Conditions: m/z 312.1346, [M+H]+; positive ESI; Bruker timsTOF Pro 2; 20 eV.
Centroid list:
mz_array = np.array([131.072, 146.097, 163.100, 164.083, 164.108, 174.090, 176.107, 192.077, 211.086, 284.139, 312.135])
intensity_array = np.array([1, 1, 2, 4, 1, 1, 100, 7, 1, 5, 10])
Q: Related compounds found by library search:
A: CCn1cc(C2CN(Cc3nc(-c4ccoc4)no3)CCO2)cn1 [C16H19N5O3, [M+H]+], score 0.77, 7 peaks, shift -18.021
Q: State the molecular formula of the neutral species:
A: C17H17N3O3
Q: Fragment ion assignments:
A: 284.139 C16H18N3O2+, 192.077 C9H10N3O2+, 176.107 C11H14NO+
Q: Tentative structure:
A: c1ccc(C2CN(Cc3nc(-c4ccoc4)no3)CCO2)cc1
